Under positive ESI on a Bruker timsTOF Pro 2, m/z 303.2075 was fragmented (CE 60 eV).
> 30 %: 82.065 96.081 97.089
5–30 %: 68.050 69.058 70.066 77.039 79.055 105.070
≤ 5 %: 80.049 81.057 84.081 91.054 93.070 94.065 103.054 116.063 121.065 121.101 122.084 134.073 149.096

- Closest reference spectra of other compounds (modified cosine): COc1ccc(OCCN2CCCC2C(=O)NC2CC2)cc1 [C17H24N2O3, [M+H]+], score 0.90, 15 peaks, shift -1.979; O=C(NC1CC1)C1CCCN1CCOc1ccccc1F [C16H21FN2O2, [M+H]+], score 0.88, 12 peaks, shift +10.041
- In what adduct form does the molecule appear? [M+H]+
- Candidate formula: C18H26N2O2
- Precursor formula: C18H27N2O2+
- Assign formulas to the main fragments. 105.070 C8H9+, 97.089 C6H11N+, 96.081 C6H10N+, 82.065 C5H8N+, 77.039 C6H5+, 70.066 C4H8N+, 69.058 C4H7N+, 68.050 C4H6N+
- Canonical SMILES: Cc1cccc(C)c1OCCN1CCCC1C(=O)NC1CC1
